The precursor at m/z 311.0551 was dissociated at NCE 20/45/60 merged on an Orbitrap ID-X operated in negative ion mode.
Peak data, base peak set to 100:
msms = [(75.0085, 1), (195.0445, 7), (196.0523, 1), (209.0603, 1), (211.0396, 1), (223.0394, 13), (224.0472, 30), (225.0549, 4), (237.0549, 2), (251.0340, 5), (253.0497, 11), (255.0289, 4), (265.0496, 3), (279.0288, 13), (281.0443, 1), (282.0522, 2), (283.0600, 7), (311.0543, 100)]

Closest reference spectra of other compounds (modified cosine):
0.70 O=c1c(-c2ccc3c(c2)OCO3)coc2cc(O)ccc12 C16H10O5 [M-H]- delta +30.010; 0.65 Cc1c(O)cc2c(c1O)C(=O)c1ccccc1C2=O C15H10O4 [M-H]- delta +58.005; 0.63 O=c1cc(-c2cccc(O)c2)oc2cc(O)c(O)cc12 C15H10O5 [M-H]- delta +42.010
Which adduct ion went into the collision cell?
[M-H]-
Elemental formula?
C17H12O6
Deduce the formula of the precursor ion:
C17H11O6-
Product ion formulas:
283.0600 C16H11O5-, 279.0288 C16H7O5-, 253.0497 C15H9O4-, 224.0472 C14H8O3-, 223.0394 C14H7O3-
Classification:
Anthracenes / Anthracenecarboxylic acids and derivatives
Natural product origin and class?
Polyketides > Polycyclic aromatic polyketides
Which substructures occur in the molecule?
ester; ketone; phenol; methoxy; benzene ring
State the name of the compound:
aloesaponarin I
Proposed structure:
COC(=O)c1c(O)cc2c(c1C)C(=O)c1c(O)cccc1C2=O
Biological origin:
Aloe debrana, Aloe trichosantha, Aloe sinana and others
